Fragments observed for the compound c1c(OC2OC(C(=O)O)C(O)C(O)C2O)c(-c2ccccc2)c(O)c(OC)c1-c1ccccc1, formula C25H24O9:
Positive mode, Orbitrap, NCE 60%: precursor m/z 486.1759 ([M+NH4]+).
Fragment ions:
# s (30-100%)
215.0856 [C17H11+]; 261.0909 [C18H13O2+]; 243.0804 [C18H11O+]; 278.0938 [C18H14O3+]
# m (5-30%)
233.0960 [C17H13O+]; 183.0440 [C12H7O2+]; 205.1012; 85.0281 [C4H5O2+]; 155.0486; 242.0731 [C18H10O+]; 203.0859; 95.0124 [C5H3O2+]
# w (0-5%)
168.0573 [C12H8O+]; 113.0230 [C5H5O3+]; 218.0727; 261.1223; 141.0182 [C6H5O4+]
